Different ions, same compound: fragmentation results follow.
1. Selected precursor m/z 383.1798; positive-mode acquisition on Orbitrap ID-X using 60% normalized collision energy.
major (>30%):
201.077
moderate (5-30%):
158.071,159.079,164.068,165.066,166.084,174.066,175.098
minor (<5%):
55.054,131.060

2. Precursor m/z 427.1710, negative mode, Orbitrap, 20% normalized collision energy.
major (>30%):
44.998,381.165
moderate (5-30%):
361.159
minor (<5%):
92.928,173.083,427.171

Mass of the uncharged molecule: 382.1725 from 383.1798 as [M+H]+; 382.1728 from 427.1710 as [M+HCOO]-.
Question: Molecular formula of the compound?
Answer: C17H21F3N6O
Question: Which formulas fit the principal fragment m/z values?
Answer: from the [M+H]+ precursor, 201.077 C10H9N4O+; 175.098 C9H11N4+; 174.066 C9H8N3O+; 166.084 C7H11F3N+; 164.068 C7H9F3N+
Question: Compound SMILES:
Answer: O=C(NCc1ccnc(-n2ccnc2)c1)NCC1CCN(CC(F)(F)F)C1
